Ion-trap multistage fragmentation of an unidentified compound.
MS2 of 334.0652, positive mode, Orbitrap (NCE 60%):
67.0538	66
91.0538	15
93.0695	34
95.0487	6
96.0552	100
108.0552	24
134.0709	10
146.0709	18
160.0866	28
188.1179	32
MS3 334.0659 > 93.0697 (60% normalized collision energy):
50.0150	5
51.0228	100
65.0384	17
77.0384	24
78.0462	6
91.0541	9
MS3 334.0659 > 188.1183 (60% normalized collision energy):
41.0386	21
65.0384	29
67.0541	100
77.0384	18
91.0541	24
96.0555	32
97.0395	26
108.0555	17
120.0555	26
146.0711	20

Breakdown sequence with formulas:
C14H17BrN5+ -(C7H8BrN5)-> C7H9+
C14H17BrN5+ -(C3H3BrN2)-> C11H14N3+
{"adduct": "[M+H]+", "formula": "C14H16BrN5", "smiles": "Brc1cnn(C2CC3CCC(C2)N3c2ncccn2)c1"}
